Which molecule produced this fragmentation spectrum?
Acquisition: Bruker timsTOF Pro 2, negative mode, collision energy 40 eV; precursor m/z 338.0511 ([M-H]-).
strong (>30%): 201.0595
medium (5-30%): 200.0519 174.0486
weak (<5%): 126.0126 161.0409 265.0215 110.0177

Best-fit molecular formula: C15H14FNO5S. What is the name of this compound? 2-(3-ethoxy-4-fluorobenzenesulfonamido)benzoic acid. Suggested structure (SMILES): CCOc1cc(S(=O)(=O)Nc2ccccc2C(=O)O)ccc1F.
